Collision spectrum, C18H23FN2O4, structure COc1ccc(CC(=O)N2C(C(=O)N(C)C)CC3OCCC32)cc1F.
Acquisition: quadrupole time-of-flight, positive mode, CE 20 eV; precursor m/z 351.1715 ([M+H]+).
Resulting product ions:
94.066:2 112.076:70 139.056:3 185.129:9 278.120:100 306.114:6 351.172:11
CCS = 181.2
